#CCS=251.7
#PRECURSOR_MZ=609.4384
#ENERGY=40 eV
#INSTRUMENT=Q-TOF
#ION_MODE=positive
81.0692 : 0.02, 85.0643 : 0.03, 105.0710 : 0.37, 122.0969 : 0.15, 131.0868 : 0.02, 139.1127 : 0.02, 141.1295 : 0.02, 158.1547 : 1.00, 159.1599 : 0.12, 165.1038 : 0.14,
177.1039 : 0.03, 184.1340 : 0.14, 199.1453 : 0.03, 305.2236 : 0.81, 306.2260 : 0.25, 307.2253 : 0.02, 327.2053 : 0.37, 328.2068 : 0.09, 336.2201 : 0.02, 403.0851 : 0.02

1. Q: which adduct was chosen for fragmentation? [2M+H]+
2. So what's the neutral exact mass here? 304.2151
3. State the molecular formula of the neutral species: C18H28N2O2
4. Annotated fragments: 305.2236 C18H29N2O2+, 165.1038 C9H13N2O+, 158.1547 C9H20NO+, 122.0969 C8H12N+, 105.0710 C8H9+
5. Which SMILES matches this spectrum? Cc1ccccc1CNC(=O)NCC1CCCOC1C(C)C
